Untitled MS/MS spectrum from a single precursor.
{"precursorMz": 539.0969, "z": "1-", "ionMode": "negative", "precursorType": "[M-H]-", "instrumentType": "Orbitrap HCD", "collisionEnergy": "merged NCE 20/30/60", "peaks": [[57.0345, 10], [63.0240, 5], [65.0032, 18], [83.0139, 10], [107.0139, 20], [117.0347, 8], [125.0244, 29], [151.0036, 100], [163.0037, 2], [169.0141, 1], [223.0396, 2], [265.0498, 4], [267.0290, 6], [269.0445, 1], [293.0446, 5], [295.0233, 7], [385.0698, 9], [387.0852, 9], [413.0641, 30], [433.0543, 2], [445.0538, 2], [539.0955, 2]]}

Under [M-H]-, neutral M equals 539.0969 + 1.0073 = 540.1042 Da.
Exam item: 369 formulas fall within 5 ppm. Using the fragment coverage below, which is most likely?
C23H17FN6O9 +0.1 ppm, 100%
C25H20F4O9 -0.3 ppm, 100%
C30H20O10 -2.7 ppm, 100%
Fragment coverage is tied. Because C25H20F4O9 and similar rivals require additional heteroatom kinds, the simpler C30H20O10 is chosen (-2.7 ppm; RDBE 21).
Working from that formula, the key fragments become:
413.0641 C24H13O7-, loss of C6H6O3
387.0852 C23H15O6-, loss of C7H4O4
385.0698 C23H13O6-, loss of C7H6O4
295.0233 C16H7O6-, loss of C14H12O4
267.0290 C15H7O5-, loss of C15H12O5
151.0036 C7H3O4-, loss of C23H16O6; flavonoid A-ring RDA ion (1,3A-)
125.0244 C6H5O3-, loss of C24H14O7
117.0347 C8H5O-, loss of C22H14O9
107.0139 C6H3O2-, loss of C24H16O8
These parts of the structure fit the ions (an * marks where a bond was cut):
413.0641 *C(=O)C(c1c(O)cc(O)c2c(=O)cc(-c3ccc(O)cc3)oc12)C(*)c1ccc(O)cc1
387.0852 *C(c1ccc(O)cc1)C(*)c1c(O)cc(O)c2c(=O)cc(-c3ccc(O)cc3)oc12
385.0698 *C(c1ccc(O)cc1)C(*)c1c(O)cc(O)c2c(=O)cc(-c3ccc(O)cc3)oc12
267.0290 *c1c(O)cc(O)c2c(=O)cc(-c3ccc(O)cc3)oc12
We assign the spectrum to Volkensiflavone, formula C30H20O10, SMILES O=C1c2c(O)cc(O)cc2OC(c2ccc(O)cc2)C1c1c(O)cc(O)c2c(=O)cc(-c3ccc(O)cc3)oc12.
Note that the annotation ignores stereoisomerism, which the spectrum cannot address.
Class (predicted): Phenylpropanoids and polyketides > Flavonoids > Biflavonoids and polyflavonoids
